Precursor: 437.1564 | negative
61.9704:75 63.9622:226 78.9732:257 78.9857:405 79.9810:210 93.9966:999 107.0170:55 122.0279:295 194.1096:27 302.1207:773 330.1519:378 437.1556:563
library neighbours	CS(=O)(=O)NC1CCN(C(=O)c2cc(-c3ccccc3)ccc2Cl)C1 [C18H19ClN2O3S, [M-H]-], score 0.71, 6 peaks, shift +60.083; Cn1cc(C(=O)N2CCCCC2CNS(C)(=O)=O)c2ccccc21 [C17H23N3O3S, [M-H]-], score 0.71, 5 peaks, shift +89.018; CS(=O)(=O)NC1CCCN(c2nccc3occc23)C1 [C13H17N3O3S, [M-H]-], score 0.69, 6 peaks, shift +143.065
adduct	[M-H]-
formula	C21H30N2O4S2
smiles	CC(CNS(=O)(=O)C(C)C)c1ccc(-c2ccc(CCNS(C)(=O)=O)cc2)cc1
name	Mibampator
instrument	Orbitrap ID-X, MSn scans merged into one pseudo-MS2
collision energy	stepped or merged NCE 20/30/40/60
